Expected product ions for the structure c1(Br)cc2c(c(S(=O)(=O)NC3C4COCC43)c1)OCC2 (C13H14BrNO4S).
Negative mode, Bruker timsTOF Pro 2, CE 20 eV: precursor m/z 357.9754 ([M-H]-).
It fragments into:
327.9646 Th, 1.00
357.9751 Th, 0.68
236.9932 Th, 0.07
78.9191 Th, 0.05
297.9547 Th, 0.02
CCS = 171.1
